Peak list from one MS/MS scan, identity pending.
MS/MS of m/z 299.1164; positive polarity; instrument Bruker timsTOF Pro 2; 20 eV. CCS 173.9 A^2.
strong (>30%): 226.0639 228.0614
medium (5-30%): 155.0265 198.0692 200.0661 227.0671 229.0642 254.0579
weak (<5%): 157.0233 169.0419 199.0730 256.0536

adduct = [M+H]+
formula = C14H19ClN2O3
smiles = c1(Cl)ccc(OCC(=O)NC(C)C(=O)NCC)c(C)c1
